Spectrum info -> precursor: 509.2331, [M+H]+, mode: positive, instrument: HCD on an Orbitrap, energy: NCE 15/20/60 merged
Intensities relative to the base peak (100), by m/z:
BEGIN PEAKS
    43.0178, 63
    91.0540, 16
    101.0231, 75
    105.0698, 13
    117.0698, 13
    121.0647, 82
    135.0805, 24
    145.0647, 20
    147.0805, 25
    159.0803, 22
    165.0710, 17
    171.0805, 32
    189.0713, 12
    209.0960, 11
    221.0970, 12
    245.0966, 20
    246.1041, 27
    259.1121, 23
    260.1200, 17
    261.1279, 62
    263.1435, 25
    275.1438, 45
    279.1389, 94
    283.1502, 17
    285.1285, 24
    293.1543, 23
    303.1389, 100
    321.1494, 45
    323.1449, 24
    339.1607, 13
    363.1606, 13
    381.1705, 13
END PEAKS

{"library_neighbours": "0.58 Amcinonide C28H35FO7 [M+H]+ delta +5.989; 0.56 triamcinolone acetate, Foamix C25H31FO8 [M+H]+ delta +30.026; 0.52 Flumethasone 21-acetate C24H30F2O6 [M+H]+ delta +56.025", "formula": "C27H34F2O7", "precursor_ion": "C27H35F2O7+", "rdbe": "10", "smiles": "O=C(C)OCC(=O)C1(OC(=O)CCC)CCC2C3CC(F)C4=CC(=O)C=CC4(C)C3(F)C(O)CC21C", "name": "difluprednate"}
